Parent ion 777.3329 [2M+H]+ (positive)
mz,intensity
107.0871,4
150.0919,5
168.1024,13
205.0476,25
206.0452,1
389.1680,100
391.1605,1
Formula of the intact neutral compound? C18H23F3N2O4. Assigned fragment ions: 389.1680 C18H24F3N2O4+, 205.0476 C9H8F3O2+, 168.1024 C9H14NO2+. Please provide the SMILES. COc1cccc(OC(F)(F)F)c1CNC(=O)N1CC2CCC1C(CO)C2. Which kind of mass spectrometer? Bruker timsTOF Pro 2. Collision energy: 20/40/60 eV combined. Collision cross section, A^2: 260.8.
